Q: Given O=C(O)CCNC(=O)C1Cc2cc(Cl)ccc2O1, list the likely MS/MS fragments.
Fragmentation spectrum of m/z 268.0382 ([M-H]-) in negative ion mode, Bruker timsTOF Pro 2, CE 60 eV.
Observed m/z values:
88.0379=3 | 89.0391=18 | 117.0340=44 | 143.0329=4 | 150.9965=6 | 153.0118=100 | 178.0050=8
